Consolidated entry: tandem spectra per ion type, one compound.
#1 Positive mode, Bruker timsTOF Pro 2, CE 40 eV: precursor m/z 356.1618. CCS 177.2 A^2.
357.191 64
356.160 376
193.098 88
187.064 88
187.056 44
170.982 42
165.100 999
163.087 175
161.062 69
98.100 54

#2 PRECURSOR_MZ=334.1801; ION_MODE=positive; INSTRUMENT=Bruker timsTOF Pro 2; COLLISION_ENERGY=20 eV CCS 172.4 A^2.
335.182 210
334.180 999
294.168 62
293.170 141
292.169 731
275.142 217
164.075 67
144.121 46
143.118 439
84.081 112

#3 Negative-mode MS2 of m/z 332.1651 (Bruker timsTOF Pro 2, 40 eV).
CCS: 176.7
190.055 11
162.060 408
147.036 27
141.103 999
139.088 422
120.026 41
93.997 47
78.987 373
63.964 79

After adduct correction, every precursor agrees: 333.1726 from 356.1618 as [M+Na]+; 333.1728 from 334.1801 as [M+H]+; 333.1724 from 332.1651 as [M-H]-.
Predicted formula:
C14H27N3O4S
Major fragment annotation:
from the [M+H]+ precursor, 292.169 C12H26N3O3S+, 275.142 C12H23N2O3S+, 164.075 C6H14NO2S+, 143.118 C7H15N2O+, 84.081 C5H10N+
What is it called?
N-[1-(2-methanesulfonamido-4-methylpentanoyl)piperidin-3-yl]acetamide
Report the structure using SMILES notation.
O=C(C(CC(C)C)NS(C)(=O)=O)N1CCCC(NC(C)=O)C1
